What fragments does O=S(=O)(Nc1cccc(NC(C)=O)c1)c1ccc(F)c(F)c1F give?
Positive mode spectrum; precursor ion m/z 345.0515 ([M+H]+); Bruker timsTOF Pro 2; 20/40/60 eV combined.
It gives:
strong (>30%): 345.052 303.042 192.082 80.050
medium (5-30%): 108.068 107.061 149.071 164.087 150.079 108.045 122.061
weak (<5%): 122.041 327.042
CCS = 174.8
